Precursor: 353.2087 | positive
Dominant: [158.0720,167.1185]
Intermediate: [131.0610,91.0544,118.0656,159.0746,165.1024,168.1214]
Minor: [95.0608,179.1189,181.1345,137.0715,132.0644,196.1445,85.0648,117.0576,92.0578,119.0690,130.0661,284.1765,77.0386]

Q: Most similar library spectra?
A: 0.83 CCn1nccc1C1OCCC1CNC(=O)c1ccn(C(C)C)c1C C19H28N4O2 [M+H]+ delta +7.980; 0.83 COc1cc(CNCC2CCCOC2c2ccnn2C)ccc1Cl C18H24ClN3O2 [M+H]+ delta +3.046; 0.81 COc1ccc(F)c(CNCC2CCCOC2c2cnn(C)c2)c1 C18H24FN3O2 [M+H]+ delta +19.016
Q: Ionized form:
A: [M+H]+
Q: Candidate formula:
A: C19H24N6O
Q: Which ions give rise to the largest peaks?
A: 167.1185 C9H15N2O+; 158.0720 C9H8N3+; 131.0610 C8H7N2+
Q: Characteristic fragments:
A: 91.0544 = benzyl/tropylium
Q: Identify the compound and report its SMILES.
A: Cn1nccc1C1OCCCC1CNC(c1ccccc1)c1nnc[nH]1
Q: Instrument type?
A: Bruker timsTOF Pro 2
Q: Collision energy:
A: 40 eV
Q: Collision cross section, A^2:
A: 181.7
